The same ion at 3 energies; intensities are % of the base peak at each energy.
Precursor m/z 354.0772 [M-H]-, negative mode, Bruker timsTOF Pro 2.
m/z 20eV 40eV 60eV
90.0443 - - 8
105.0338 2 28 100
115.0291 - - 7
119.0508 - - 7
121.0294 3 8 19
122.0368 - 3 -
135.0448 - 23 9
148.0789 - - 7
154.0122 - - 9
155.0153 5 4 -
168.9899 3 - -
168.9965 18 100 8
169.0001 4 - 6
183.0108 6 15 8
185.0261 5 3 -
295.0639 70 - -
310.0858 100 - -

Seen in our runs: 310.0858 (C13H16N3O4S-) tops the low-energy scan, 105.0338 (C7H5O-) tops the high-energy scan.
Question: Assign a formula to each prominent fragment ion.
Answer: 310.0858 C13H16N3O4S-; 183.0108 C8H7O3S-; 168.9965 C7H5O3S-; 135.0448 C8H7O2-; 121.0294 C7H5O2-; 105.0338 C7H5O-
Question: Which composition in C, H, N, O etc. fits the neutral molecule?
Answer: C14H17N3O6S
Question: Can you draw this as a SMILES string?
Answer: COc1ccc(S(=O)(=O)Nc2cn(C)nc2OC)cc1CC(=O)O
Question: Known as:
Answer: 2-{2-methoxy-5-[(3-methoxy-1-methyl-1H-pyrazol-4-yl)sulfamoyl]phenyl}acetic acid
